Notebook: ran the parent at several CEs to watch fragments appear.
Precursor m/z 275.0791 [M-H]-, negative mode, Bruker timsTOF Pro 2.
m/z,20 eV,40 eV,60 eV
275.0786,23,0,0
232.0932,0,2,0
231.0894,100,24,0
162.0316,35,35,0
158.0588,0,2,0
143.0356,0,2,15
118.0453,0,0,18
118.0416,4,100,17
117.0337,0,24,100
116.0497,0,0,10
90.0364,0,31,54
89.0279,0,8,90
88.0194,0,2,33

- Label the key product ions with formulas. 231.0894 C11H11N4O2-; 143.0356 C6H7O4-; 118.0416 C6H4N3-
- Which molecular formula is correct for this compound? C12H12N4O4
- Which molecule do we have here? 4-(1H-1,2,3-benzotriazole-5-carbonyl)morpholine-3-carboxylic acid
- Candidate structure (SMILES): O=C(O)C1COCCN1C(=O)c1ccc2[nH]nnc2c1
